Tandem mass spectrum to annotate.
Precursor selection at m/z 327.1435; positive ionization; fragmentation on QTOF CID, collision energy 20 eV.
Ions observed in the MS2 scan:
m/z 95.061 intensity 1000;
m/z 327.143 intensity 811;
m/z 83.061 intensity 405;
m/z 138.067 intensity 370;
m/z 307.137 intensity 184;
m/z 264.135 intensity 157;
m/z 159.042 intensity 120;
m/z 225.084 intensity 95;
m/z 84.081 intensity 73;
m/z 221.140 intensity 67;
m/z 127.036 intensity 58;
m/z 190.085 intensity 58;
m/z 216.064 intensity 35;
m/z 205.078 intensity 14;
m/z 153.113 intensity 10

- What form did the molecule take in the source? [M+H]+
- Neutral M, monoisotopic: 326.1354
- Can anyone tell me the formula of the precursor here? C15H18F3N4O+
- Label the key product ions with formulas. 307.137 C15H17F2N4O+; 225.084 C11H11F2N2O+; 216.064 C10H9F3NO+; 190.085 C9H11F3N+; 159.042 C8H6F3+; 138.067 C6H8N3O+; 95.061 C5H7N2+; 83.061 C4H7N2+
- State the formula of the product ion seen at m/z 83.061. C4H7N2+
- Precursor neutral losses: FH (hydrogen fluoride) to 307.137
- Proposed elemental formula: C15H17F3N4O
- How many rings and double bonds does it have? 8
- Notes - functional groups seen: urea; benzene ring; pyrazole; trifluoromethyl
- Structure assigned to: 1-methyl-3-[(1-methyl-1H-pyrazol-4-yl)methyl]-1-{[4-(trifluoromethyl)phenyl]methyl}urea
- Connectivity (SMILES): n1cc(CNC(=O)N(C)Cc2ccc(C(F)(F)F)cc2)cn1C
